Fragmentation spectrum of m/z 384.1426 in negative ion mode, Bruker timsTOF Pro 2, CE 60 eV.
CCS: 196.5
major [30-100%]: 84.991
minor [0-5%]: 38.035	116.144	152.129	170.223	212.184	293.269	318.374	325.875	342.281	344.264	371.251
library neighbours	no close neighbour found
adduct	[M-H]-
formula	C19H22F3NO4
fragments	84.991 CF3O-
smiles	O=C(O)CCC1CCCN(C(=O)C2CC2c2ccccc2OC(F)(F)F)C1
